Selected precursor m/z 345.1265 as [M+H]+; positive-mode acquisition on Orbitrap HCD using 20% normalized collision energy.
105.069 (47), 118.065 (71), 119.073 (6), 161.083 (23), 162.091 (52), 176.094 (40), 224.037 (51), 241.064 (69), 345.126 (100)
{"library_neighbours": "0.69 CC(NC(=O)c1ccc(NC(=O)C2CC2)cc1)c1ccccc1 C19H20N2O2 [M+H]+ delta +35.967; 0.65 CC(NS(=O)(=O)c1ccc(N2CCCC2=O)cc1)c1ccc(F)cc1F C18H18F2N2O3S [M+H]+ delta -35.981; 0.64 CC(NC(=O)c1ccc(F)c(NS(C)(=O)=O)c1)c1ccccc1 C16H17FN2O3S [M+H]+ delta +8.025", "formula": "C18H20N2O3S", "precursor_ion": "C18H21N2O3S+", "fragments": "241.064 C10H13N2O3S+; 162.091 C10H12NO+; 118.065 C8H8N+", "smiles": "CC(=O)N1CCc2cc(S(=O)(=O)NC(C)c3ccccc3)ccc21"}
